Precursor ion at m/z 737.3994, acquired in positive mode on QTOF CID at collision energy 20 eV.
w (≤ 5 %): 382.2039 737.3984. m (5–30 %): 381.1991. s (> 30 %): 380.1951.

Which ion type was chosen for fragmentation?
[2M+Na]+
Composition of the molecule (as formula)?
C20H27N3O3
Fragment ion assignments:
380.1951 C20H27N3NaO3+
